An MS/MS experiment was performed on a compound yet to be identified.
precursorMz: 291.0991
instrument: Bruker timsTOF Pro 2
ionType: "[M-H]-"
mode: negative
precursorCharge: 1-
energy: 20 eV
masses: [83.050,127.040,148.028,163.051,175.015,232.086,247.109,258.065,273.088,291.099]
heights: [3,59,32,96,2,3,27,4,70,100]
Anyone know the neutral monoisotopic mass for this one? 292.1059. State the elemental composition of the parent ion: C14H15N2O5-. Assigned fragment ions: 273.088 C14H13N2O4-, 163.051 C8H7N2O2-, 127.040 C6H7O3-. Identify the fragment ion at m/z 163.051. C8H7N2O2-. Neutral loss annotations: H2O (water) to 273.088. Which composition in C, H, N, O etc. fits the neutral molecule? C14H16N2O5. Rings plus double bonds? 8. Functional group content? carboxylic acid; amide; benzene ring. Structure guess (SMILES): Cn1c(=O)oc2cc(NC(=O)CC(C)(C)C(=O)O)ccc21. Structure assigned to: 2,2-dimethyl-3-[(3-methyl-2-oxo-2,3-dihydro-1,3-benzoxazol-6-yl)carbamoyl]propanoic acid.
